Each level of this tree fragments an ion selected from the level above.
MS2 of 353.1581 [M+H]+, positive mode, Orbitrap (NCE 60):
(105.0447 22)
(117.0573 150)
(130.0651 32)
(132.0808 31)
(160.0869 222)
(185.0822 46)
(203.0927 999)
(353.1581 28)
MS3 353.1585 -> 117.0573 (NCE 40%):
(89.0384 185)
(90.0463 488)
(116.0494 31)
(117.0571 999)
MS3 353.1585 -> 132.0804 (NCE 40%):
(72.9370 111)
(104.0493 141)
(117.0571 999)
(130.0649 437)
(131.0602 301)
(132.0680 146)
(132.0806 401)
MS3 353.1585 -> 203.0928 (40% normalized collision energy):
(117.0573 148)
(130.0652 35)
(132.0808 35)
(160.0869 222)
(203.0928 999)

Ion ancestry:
C17H20F3N4O+ -(C7H9F3)-> C10H11N4O+
1. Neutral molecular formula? C17H19F3N4O
2. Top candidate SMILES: Cn1nc(-c2cccnc2)cc1C(=O)NC1(C(F)(F)F)CCCCC1
